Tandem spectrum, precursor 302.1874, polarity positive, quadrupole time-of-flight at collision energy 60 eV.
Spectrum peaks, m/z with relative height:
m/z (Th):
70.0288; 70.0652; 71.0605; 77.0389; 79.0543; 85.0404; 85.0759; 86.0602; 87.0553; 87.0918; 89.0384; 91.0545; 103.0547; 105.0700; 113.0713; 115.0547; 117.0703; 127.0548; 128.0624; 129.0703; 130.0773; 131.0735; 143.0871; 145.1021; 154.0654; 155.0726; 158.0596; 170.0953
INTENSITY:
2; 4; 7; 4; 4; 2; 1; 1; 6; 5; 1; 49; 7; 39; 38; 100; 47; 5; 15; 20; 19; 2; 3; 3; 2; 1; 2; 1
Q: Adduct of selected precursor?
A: [M+H]+
Q: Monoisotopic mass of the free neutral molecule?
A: 301.1790
Q: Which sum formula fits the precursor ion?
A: C17H24N3O2+
Q: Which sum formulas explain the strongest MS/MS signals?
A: 130.0773 C10H10+, 129.0703 C10H9+, 128.0624 C10H8+, 117.0703 C9H9+, 115.0547 C9H7+, 113.0713 C5H9N2O+, 105.0700 C8H9+, 91.0545 C7H7+
Q: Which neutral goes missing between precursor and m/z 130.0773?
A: C7H14N3O2
Q: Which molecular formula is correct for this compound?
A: C17H23N3O2
Q: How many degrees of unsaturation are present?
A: 8
Q: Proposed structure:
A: Cc1ccccc1C1(CNC(=O)N2CCNC(=O)C2C)CC1
